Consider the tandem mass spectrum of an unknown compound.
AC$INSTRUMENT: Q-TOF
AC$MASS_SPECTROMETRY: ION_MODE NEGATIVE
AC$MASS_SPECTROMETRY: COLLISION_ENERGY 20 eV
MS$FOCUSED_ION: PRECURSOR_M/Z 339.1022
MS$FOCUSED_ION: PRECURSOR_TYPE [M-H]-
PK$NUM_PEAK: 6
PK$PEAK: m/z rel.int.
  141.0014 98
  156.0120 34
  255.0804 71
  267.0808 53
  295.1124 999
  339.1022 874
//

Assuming [M-H]-, subtracting the adduct gives 339.1022 + 1.0073 = 340.1095 Da for the neutral.
Mass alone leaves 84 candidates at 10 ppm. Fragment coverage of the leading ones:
C15H20N2O5S +0.5 ppm, 100%
C13H22F2N2O2S2 +1.2 ppm, 100%
C12H18F2N2O7 +3.7 ppm, 100%
Coverage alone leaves C15H20N2O5S and C12H18F2N2O7 tied. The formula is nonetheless C15H20N2O5S (+0.5 ppm, RDBE 7).
Assigned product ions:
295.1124 C14H19N2O3S-, loss of carbon dioxide (CO2)
267.0808 C12H15N2O3S-, loss of C3H4O2
255.0804 C11H15N2O3S-, loss of C4H4O2
156.0120 C6H6NO2S-, loss of C9H13NO3
141.0014 C6H5O2S-, loss of C9H14N2O3
Fragment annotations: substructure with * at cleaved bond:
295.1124 *c1ccc(S(=O)(=O)NCC2CN(C3CC3)CCO2)cc1
255.0804 *c1ccc(S(=O)(=O)NCC2CN(*)CCO2)cc1
156.0120 *NS(=O)(=O)c1ccc(*)cc1
141.0014 *c1ccc(S(*)(=O)=O)cc1
This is 4-{[(4-cyclopropylmorpholin-2-yl)methyl]sulfamoyl}benzoic acid (C15H20N2O5S): O=C(O)c1ccc(S(=O)(=O)NCC2CN(C3CC3)CCO2)cc1
